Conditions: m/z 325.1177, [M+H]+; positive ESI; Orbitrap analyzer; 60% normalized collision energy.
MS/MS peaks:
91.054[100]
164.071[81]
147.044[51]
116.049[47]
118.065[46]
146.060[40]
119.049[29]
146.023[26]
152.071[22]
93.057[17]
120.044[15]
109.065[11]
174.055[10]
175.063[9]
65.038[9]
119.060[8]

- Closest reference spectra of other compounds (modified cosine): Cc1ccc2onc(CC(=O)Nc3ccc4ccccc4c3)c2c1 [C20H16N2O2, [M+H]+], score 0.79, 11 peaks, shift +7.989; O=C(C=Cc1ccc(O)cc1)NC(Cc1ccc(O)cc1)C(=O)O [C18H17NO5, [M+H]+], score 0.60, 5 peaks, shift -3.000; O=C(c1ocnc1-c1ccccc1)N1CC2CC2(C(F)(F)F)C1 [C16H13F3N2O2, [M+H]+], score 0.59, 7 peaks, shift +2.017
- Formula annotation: C18H16N2O4
- Annotated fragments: 164.071 C9H10NO2+, 147.044 C9H7O2+, 91.054 C7H7+
- Present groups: ester; amide; methoxy; benzene ring
- Molecular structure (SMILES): COC(=O)c1cccc(NC(=O)Cc2noc3ccc(C)cc23)c1
